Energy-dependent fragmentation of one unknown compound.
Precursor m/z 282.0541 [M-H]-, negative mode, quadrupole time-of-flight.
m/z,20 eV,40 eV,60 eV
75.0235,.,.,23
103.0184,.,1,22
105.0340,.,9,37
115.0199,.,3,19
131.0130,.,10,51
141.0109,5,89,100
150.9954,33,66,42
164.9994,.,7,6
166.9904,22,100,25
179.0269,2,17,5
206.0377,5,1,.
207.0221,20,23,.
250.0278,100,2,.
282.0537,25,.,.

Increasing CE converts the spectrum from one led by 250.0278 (C12H9ClNO3-) to one led by 141.0109 (C7H6ClO-).
Question: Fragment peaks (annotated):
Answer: 250.0278 C12H9ClNO3-, 207.0221 C11H8ClO2-, 166.9904 C8H4ClO2-, 150.9954 C8H4ClO-, 141.0109 C7H6ClO-, 131.0130 C8H3O2-, 115.0199 C8H3O-, 105.0340 C7H5O-
Question: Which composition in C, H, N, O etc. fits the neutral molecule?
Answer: C13H14ClNO4
Question: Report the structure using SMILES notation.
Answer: COC(=O)C1(NC(=O)Cc2cc(Cl)ccc2O)CC1
